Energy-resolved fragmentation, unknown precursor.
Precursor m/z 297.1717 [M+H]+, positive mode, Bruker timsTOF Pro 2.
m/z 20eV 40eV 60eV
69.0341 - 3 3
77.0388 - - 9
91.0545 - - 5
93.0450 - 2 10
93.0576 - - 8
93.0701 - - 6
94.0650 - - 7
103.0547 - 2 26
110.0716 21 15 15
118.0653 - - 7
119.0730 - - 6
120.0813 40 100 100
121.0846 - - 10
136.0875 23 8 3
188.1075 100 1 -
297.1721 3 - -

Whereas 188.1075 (C12H14NO+) is the most intense fragment under gentle conditions, 120.0813 (C8H10N+) prevails under harsh ones.
Suggest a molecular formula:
C17H20N4O
Tentative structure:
Cc1ccnc(NC(C)c2ccc(NC(=O)C3CC3)cc2)n1
Title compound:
N-(4-{1-[(4-methylpyrimidin-2-yl)amino]ethyl}phenyl)cyclopropanecarboxamide
